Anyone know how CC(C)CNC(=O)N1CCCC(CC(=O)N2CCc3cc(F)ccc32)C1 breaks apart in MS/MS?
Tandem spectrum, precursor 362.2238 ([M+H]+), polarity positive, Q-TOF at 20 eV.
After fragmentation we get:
{"peak_list": [[126.092,54],[263.156,99],[289.135,46],[362.224,100]]}
